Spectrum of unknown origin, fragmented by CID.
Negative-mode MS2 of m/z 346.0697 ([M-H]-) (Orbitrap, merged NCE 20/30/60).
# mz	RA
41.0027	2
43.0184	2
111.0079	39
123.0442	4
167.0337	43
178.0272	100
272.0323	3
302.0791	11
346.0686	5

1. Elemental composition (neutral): C15H13F4NO4
2. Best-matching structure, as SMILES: O=C(O)C1C2CCC(O2)C1C(=O)Nc1ccc(F)c(C(F)(F)F)c1
